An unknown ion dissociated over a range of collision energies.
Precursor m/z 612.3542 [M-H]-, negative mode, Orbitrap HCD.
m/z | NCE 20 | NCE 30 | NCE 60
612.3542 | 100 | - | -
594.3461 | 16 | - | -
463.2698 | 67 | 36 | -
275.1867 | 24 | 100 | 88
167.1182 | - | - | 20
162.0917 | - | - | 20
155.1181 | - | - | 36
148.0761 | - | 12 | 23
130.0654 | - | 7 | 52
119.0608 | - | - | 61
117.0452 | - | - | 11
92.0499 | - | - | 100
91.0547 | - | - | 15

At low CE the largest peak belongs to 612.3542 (C36H46N5O4-); by high CE, 92.0499 (C6H6N-) is largest.
Give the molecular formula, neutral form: C36H47N5O4
Compound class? Organic acids and derivatives > Carboxylic acids and derivatives > Amino acids, peptides, and analogues
What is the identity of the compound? indinavir
Identify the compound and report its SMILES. CC(C)(C)NC(=O)C1CN(Cc2cccnc2)CCN1CC(O)CC(Cc1ccccc1)C(=O)NC1c2ccccc2CC1O
